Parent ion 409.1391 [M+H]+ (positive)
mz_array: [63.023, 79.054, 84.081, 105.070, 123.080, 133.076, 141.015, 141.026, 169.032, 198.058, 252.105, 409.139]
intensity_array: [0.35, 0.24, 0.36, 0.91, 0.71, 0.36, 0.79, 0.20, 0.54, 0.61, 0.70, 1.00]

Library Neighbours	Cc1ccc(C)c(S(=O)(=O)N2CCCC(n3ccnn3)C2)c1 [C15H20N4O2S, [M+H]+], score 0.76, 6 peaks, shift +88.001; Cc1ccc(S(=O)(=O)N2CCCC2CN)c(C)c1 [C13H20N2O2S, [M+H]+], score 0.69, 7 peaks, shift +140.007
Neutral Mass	408.1319
Formula	C20H22F2N2O3S
Rdbe	10
Smiles	Cc1ccc(C)c(S(=O)(=O)N2CCCC2CNC(=O)c2c(F)cccc2F)c1
Instrument	Orbitrap ID-X, MSn scans merged into one pseudo-MS2
Collision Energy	merged NCE 20/30/40/60
